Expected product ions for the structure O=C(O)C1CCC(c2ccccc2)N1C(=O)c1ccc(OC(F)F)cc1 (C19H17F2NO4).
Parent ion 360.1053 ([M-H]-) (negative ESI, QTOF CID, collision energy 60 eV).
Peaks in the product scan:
Big peaks: 143.032. Mid-size peaks: 67.000; 75.024; 142.030; 144.045; 185.042; 246.095. Small peaks: 264.105.
Ion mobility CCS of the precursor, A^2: 185.8
